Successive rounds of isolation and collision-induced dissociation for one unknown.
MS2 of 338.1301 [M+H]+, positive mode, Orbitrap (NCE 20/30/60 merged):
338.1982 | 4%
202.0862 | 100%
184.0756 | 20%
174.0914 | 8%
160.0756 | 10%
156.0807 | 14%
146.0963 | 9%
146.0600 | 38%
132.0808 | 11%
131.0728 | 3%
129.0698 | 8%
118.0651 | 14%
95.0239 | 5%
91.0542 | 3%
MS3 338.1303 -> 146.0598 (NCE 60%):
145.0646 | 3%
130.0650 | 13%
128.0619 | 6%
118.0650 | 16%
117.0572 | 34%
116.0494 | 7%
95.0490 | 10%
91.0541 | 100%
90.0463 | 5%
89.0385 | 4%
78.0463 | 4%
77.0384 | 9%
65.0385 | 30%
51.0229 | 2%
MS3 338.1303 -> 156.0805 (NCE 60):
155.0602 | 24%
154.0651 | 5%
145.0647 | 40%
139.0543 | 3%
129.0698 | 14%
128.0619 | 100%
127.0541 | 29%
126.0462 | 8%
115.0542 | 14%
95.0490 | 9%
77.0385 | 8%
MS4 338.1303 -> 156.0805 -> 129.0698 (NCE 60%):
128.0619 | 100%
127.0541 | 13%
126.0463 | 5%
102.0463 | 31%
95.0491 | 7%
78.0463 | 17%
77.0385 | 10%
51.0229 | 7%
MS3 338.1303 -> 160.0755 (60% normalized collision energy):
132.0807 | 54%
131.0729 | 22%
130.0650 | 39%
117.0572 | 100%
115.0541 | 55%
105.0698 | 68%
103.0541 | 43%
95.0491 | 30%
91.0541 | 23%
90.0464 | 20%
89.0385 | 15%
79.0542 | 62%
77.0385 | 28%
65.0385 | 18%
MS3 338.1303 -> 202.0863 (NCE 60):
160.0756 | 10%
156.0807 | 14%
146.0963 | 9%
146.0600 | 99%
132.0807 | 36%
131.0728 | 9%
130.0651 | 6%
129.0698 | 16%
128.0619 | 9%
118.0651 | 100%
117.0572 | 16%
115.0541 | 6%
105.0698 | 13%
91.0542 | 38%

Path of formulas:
C19H17FN3O2+ -(C10H9FN2O)-> C9H8NO+
C19H17FN3O2+ -(C8H7FN2O2)-> C11H10N+ -(CHN)-> C10H9+
C19H17FN3O2+ -(C9H7FN2O)-> C10H10NO+
1. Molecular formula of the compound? C19H16FN3O2
2. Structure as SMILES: C(CCc1nc(-c2ccc(F)cc2)no1)c1ccc2c(c1)CC(=O)N2
